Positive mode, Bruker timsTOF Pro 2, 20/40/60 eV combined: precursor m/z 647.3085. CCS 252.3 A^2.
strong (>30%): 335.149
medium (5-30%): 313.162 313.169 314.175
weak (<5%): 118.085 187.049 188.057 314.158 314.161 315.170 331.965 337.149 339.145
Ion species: [2M+Na]+
Determine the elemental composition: C17H20N4O2
Compound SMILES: Cc1ccc2ncc(C(=O)N3CCC4CCC(C3)N4)c(=O)n2c1
